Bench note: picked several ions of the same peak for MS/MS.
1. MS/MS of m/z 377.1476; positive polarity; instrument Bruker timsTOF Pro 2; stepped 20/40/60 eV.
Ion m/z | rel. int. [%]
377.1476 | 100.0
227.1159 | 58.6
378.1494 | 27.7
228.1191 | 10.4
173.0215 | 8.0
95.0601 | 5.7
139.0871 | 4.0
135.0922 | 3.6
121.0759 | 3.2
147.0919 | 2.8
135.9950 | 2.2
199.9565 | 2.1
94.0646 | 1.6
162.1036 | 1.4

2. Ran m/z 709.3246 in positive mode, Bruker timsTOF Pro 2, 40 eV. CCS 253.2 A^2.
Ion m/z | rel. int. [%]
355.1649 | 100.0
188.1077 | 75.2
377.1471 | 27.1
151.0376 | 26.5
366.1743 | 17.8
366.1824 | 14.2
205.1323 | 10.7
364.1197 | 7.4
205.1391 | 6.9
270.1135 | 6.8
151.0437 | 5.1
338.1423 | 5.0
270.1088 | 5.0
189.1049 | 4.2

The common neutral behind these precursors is 354.1584 from 377.1476 as [M+Na]+, 354.1587 from 709.3246 as [2M+H]+.
1. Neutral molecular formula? C20H22N2O4
2. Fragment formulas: from the [2M+H]+ precursor, 355.1649 C20H23N2O4+, 270.1135 C16H16NO3+, 205.1323 C12H17N2O+, 188.1077 C12H14NO+, 151.0376 C8H7O3+
3. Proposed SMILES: COc1cccc(C(=O)NCc2cccc(CN3CCCC3=O)c2)c1O
4. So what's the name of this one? 2-hydroxy-3-methoxy-N-({3-[(2-oxopyrrolidin-1-yl)methyl]phenyl}methyl)benzamide
